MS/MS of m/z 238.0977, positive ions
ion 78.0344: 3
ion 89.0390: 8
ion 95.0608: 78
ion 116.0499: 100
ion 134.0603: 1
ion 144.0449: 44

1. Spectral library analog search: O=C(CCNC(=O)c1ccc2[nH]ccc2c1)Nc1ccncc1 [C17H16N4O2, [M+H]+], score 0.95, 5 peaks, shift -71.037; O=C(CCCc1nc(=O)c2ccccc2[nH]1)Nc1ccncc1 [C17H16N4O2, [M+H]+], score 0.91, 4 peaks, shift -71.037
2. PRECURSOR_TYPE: [M+H]+
3. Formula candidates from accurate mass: C14H11N3O (+0.9 ppm), C11H12FN3O2 (-3.9 ppm), C12H16NO2P (-6.1 ppm); 9 CHNOPSFCl formulas within 10 ppm
4. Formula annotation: C14H11N3O
5. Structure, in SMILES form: O=C(Nc1ccncc1)c1cccc2cc[nH]c12
6. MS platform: Bruker timsTOF Pro 2
7. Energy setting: 40 eV
8. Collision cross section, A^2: 157.4
